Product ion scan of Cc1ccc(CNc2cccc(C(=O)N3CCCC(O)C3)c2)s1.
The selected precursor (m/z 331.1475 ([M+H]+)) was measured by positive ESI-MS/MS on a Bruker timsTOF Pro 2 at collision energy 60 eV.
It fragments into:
strong (>30%): 111.027 [C6H7S+]
medium (5-30%): 77.039 [C6H5+] 78.046 [C6H6+]
weak (<5%): 67.054 [C5H7+] 92.050 [C6H6N+] 104.050 [C7H6N+] 132.045 [C8H6NO+]
CCS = 176.9
